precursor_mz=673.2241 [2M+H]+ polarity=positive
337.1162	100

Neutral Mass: 336.1086
Formula: C17H15F3N2O2
Instrument: Bruker timsTOF Pro 2
Collision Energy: 20 eV
Ccs: 256.2
